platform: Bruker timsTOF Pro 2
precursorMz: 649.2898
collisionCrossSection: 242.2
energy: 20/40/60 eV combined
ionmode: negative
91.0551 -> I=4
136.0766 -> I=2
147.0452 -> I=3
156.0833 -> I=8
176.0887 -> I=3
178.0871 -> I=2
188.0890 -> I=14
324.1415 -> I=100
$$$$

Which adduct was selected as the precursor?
[2M-H]-
Neutral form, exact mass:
325.1489
Molecular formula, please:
C17H21F2NO3
Tentative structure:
CN(C(=O)C1CCC(F)(F)CC1)C(Cc1ccccc1)C(=O)O
